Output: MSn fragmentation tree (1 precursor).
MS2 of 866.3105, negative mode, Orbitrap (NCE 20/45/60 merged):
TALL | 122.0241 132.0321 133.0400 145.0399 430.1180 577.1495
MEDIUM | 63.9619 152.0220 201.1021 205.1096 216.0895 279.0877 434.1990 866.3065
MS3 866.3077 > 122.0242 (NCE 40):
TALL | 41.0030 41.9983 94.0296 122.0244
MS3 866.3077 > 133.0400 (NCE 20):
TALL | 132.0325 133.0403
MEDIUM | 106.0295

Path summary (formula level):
C45H49ClN7O7S- -(C38H44ClN5O6S)-> C7H5N2O-
Determine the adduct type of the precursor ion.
[M-H]-
Which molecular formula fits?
C45H50ClN7O7S
Title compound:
Venetoclax
Predicted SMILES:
N1(CC2=C(c3ccc(Cl)cc3)CC(C)(C)CC2)CCN(c2ccc(C(=O)NS(=O)(=O)c3ccc(NCC4CCOCC4)c([N+](=O)[O-])c3)c(Oc3cnc4[nH]ccc4c3)c2)CC1
